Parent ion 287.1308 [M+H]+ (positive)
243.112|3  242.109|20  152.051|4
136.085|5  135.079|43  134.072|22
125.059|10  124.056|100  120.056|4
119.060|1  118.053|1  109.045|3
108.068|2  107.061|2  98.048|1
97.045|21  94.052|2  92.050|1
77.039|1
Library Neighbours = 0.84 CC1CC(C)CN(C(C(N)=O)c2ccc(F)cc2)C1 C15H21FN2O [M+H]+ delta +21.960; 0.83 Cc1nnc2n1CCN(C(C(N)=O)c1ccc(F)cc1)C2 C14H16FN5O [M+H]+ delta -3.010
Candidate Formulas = C15H15FN4O (+1.9 ppm), C8H23N4O3PS (+2.4 ppm), C14H19FO5 (+6.5 ppm), C11H21ClF2N2O2 (-8.5 ppm); 31 CHNOPSFCl formulas within 10 ppm
Formula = C15H15FN4O
Precursor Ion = C15H16FN4O+
Fragments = 242.109 C14H13FN3+, 134.072 C7H8N3+, 124.056 C7H7FN+, 120.056 C6H6N3+, 97.045 C6H6F+
Neutral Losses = CH3NO (formamide (or NH3 + CO)) to 242.109
Diagnostic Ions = 109.045 = fluorobenzyl
Name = 2-(4-fluorophenyl)-2-{5H,6H,7H,8H-pyrido[3,4-d]pyrimidin-7-yl}acetamide
Smiles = NC(=O)C(c1ccc(F)cc1)N1CCc2cncnc2C1
Instrument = Bruker timsTOF Pro 2
Collision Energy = 40 eV
Ccs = 164.6
